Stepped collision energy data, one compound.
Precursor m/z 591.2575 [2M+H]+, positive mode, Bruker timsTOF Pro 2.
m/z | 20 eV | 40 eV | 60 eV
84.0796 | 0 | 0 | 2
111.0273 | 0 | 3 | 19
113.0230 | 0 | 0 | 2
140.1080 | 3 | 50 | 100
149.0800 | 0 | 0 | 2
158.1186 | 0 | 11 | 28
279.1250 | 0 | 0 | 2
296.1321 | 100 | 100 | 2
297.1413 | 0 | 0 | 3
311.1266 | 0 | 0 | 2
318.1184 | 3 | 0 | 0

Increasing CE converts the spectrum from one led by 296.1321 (C15H22NO3S+) to one led by 140.1080 (C8H14NO+).
Fragments: 296.1321 C15H22NO3S+; 158.1186 C8H16NO2+; 140.1080 C8H14NO+; 111.0273 C6H7S+
Formula: C15H21NO3S
Name: 3-{1-[2-(5-methylthiophen-2-yl)acetyl]piperidin-2-yl}propanoic acid
Smiles: Cc1ccc(CC(=O)N2CCCCC2CCC(=O)O)s1
